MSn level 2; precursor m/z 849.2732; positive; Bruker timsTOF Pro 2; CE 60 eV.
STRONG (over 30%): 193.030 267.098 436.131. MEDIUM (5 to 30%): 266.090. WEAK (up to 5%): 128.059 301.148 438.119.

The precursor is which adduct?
[2M+Na]+
What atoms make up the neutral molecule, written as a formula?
C21H23N3O4S
What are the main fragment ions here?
266.090 C13H13N3NaO2+
Library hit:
4-{5-[1-(2,5-dimethylbenzenesulfonyl)cyclopentyl]-1,2,4-oxadiazol-3-yl}-2-methoxypyridine
Proposed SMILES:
COc1cc(-c2noc(C3(S(=O)(=O)c4cc(C)ccc4C)CCCC3)n2)ccn1
